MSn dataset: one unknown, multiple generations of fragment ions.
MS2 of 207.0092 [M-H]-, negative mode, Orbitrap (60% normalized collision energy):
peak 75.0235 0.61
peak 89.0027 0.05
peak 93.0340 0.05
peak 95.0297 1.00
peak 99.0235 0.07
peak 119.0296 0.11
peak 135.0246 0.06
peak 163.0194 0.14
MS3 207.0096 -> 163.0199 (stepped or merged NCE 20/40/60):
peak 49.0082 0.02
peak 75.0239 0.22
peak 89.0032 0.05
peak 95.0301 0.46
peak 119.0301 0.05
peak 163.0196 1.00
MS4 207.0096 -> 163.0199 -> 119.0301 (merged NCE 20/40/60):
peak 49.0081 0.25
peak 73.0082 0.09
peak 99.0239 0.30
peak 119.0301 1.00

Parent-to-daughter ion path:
C10H4FO4- -(CO2)-> C9H4FO2- -(CO2)-> C8H4F-
Question: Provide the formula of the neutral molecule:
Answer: C10H5FO4
Question: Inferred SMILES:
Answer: O=C(O)c1cc(=O)c2ccc(F)cc2o1
